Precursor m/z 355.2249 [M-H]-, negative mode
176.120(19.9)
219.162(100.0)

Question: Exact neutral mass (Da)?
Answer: 356.2325
Question: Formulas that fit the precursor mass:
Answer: C19H28N6O (-0.8 ppm), C11H30ClFN10 (-1.6 ppm), C14H34FN4O3P (-8.6 ppm); 28 CHNOPSFCl formulas within 10 ppm
Question: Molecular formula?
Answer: C19H28N6O
Question: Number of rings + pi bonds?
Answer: 9
Question: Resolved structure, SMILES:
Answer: Cc1c(CC(=O)N2CC(c3nc(C(C)C)n[nH]3)C(C3CC3)C2)cnn1C
Question: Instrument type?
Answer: Bruker timsTOF Pro 2
Question: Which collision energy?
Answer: 40 eV
Question: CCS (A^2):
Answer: 200.9
